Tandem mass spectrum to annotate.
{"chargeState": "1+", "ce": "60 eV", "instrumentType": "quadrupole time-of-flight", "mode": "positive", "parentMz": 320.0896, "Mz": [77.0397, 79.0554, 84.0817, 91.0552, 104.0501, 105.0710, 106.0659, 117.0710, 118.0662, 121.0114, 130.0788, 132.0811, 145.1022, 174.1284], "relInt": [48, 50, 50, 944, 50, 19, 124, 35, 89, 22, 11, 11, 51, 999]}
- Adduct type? [M+H]+
- Going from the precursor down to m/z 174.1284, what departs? C3H2N2OS2
- Any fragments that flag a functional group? 91.0552 = benzyl/tropylium; 84.0817 = tetrahydropyridinium (piperidine type); 77.0397 = phenyl
- Composition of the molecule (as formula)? C15H17N3OS2
- What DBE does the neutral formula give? 9
- Moieties: amide, thioether, benzene ring, piperidine
- Output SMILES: C(=O)(C(Sc1nncs1)c1ccccc1)N1CCCCC1
